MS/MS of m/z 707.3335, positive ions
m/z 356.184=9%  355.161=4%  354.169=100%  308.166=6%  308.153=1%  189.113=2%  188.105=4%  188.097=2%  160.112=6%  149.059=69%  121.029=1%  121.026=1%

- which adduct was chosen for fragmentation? [2M+H]+
- What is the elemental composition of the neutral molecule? C21H23NO4
- Interpreted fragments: 354.169 C21H24NO4+; 308.166 C20H22NO2+; 188.105 C12H14NO+; 160.112 C11H14N+; 149.059 C9H9O2+
- Structure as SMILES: CCOc1ccc(C(=O)N2CCC(C(=O)O)(c3ccccc3)CC2)cc1
- Which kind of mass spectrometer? Bruker timsTOF Pro 2
- CE: 40 eV
- CCS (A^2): 274.3
